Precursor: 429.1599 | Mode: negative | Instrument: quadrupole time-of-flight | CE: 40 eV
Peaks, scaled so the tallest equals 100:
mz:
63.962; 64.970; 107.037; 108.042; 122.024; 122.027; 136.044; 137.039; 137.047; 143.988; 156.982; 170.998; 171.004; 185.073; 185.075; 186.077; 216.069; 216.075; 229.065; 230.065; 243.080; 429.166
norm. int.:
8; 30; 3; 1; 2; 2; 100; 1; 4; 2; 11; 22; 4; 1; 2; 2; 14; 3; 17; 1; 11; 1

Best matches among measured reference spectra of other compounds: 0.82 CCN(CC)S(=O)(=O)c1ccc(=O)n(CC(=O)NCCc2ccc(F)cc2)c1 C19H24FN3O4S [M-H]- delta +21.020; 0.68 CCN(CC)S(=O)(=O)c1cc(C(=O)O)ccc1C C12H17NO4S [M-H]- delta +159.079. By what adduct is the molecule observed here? [M-H]-. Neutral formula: C21H26N4O4S. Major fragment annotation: 229.065 C9H13N2O3S-, 136.044 C4H10NO2S-, 64.970 HO2S-. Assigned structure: CCN(CC)S(=O)(=O)c1ccc(=O)n(CC(=O)NCCc2c[nH]c3ccccc23)c1. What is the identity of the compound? 2-[5-(diethylsulfamoyl)-2-oxo-1,2-dihydropyridin-1-yl]-N-[2-(1H-indol-3-yl)ethyl]acetamide.
